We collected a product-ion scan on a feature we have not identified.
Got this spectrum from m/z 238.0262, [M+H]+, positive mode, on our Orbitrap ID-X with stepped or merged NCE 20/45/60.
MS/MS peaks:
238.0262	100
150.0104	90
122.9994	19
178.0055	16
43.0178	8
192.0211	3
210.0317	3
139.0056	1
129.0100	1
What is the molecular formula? C11H8ClNO3. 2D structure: n1c(-c2ccc(Cl)cc2)oc(C)c1C(=O)O.
